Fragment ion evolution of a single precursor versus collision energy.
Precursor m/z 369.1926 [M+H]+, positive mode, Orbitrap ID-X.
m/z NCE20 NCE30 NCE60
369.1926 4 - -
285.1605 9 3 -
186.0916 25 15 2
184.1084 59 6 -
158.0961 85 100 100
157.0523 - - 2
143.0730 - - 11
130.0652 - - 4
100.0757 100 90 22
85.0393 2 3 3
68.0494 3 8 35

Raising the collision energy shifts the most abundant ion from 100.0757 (C5H10NO+) to 158.0961 (C11H12N+).
{"fragments": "186.0916 C12H12NO+, 184.1084 C8H14N3O2+, 158.0961 C11H12N+, 143.0730 C10H9N+, 100.0757 C5H10NO+, 68.0494 C4H6N+", "formula": "C20H24N4O3", "smiles": "CCc1cccc2c(CC(=O)N3CC(OC)CC3c3nnc(C)o3)c[nH]c12", "name": "2-(7-ethyl-1H-indol-3-yl)-1-[(2R,4S)-4-methoxy-2-(5-methyl-1,3,4-oxadiazol-2-yl)pyrrolidin-1-yl]ethan-1-one"}
